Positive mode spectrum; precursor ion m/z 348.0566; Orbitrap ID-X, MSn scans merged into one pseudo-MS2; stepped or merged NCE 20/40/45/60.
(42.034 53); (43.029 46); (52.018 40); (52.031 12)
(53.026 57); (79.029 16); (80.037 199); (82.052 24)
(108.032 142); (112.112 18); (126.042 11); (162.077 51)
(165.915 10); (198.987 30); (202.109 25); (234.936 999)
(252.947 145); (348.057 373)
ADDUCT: [M+H]+
FORMULA: C12H18IN3O
GROUPS: amide, piperidine, pyrazole
SMILES: CC1CC(C)CN(C(=O)c2nn(C)cc2I)C1
